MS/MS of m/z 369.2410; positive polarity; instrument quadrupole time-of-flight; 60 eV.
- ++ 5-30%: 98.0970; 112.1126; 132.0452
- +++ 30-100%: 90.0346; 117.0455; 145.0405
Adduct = [M+H]+
Formula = C20H28N6O
Smiles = O=C(c1ccccc1-n1cnnn1)N1CCCC(CN2CCCCCC2)C1
